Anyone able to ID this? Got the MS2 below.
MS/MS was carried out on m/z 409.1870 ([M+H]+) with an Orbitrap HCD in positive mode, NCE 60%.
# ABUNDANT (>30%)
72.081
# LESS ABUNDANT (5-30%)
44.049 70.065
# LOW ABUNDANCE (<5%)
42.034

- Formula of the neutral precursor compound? C22H24N4O4
- Which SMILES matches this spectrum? CN(C)CCOc1cc(-c2cn[nH]c2)ccc1NC(=O)C1COc2ccccc2O1
